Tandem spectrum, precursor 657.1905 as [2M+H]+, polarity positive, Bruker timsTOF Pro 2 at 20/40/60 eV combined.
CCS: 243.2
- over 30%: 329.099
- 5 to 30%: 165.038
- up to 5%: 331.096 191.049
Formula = C14H20N2O3S2
Groups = amide, sulfonamide, pyrrolidine, thiophene
Smiles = c1sc2c(c1C(=O)N1CCC(CS(N)(=O)=O)C1)CCCC2
